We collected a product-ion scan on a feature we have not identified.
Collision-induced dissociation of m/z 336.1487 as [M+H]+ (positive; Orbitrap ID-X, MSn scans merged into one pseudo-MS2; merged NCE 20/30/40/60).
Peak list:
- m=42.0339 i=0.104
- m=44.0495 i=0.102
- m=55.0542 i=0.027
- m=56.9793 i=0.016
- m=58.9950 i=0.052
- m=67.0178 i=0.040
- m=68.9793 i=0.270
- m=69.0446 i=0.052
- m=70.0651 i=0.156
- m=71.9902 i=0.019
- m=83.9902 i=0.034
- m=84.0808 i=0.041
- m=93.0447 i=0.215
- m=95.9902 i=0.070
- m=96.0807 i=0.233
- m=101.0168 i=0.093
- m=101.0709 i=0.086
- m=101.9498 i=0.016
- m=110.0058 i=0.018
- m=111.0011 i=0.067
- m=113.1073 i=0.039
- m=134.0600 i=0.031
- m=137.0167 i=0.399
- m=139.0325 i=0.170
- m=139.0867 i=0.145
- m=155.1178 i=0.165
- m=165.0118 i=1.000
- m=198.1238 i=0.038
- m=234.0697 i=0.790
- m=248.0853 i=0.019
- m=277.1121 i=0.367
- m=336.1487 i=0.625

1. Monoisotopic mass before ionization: 335.1416
2. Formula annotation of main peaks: 277.1121 C13H17N4OS+; 234.0697 C11H12N3OS+; 165.0118 C7H5N2OS+; 155.1178 C8H15N2O+; 139.0325 C6H7N2S+; 137.0167 C6H5N2S+; 96.0807 C6H10N+; 93.0447 C5H5N2+
3. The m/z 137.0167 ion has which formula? C6H5N2S+
4. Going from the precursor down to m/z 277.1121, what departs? C2H5NO
5. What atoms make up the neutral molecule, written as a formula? C15H21N5O2S
6. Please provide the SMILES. CNC(=O)CN1CCC(NC(=O)c2sc3nccn3c2C)CC1
